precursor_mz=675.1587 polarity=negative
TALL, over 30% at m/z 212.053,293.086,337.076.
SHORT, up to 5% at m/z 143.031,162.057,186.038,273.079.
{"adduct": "[2M-H]-", "formula": "C14H12F2N4O4", "smiles": "O=C(O)C1Cn2cnnc2CN1C(=O)c1cccc(OC(F)F)c1", "instrument": "Bruker timsTOF Pro 2", "collision_energy": "stepped 20/40/60 eV", "ccs": "237.3"}
